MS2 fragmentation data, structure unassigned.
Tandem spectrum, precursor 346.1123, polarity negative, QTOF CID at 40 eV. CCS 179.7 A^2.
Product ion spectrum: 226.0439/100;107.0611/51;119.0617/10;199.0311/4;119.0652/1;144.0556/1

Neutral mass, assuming [M-H]-: 346.1123 + 1.0073 = 347.1196 Da.
Of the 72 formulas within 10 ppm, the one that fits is C19H17N5S (-2.6 ppm, RDBE 14).
Taking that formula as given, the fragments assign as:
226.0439 C12H8N3S-, loss of C7H8N2
119.0617 C7H7N2-, loss of C12H9N3S
107.0611 C6H7N2-, loss of C13H9N3S
Proposed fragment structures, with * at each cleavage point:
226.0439 *N(*)c1ncnc2scc(-c3ccccc3)c12
119.0617 *CCCC(*)c1ncc[nH]1
107.0611 *CCC(*)c1ncc[nH]1
The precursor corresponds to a C19H17N5S species with structure c1c[nH]c(C2CCCN2c2ncnc3scc(-c4ccccc4)c23)n1.
